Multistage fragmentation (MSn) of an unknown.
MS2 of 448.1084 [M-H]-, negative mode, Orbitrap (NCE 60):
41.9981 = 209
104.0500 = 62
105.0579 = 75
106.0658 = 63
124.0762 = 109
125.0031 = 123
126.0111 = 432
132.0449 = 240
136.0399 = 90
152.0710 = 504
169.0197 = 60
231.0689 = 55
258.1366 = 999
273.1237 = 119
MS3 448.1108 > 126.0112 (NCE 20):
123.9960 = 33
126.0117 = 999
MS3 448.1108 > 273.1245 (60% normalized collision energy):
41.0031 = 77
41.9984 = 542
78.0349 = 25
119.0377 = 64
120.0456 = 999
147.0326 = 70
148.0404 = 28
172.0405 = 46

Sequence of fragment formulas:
C21H23ClN3O4S- -(C15H18N2O4S)-> C6H5ClN-
1. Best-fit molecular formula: C21H24ClN3O4S
2. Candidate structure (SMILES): CCC1CC(C(=O)Nc2ccc(C)c(S(=O)(=O)Nc3ccc(Cl)cc3)c2)CC(=O)N1
